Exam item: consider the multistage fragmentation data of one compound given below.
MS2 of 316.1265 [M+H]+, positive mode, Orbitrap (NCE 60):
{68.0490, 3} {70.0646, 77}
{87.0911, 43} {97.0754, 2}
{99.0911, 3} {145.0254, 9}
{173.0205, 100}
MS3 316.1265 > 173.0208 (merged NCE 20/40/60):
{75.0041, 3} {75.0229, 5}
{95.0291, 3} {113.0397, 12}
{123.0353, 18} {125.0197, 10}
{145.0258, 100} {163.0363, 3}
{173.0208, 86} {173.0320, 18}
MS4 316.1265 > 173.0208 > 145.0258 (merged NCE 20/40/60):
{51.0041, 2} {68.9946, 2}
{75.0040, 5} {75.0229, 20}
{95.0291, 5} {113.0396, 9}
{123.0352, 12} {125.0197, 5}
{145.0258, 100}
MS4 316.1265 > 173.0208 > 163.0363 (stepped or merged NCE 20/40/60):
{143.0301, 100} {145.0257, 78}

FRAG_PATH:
C14H17F3N3O2+ -(C6H13N3O)-> C8H4F3O+ -(CO)-> C7H4F3+
Top-ranked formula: C14H16F3N3O2. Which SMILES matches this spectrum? NC1CCN(C(=O)CNC(=O)c2cccc(C(F)(F)F)c2)C1.
